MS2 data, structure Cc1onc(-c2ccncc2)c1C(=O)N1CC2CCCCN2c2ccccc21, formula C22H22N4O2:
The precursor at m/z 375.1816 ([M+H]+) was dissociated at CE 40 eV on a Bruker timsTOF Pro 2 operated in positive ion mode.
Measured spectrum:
mz = 188.131 intensity = 999 | mz = 145.040 intensity = 447 | mz = 187.124 intensity = 138 | mz = 187.051 intensity = 47 | mz = 132.068 intensity = 37 | mz = 159.092 intensity = 21
CCS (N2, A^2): 191.1
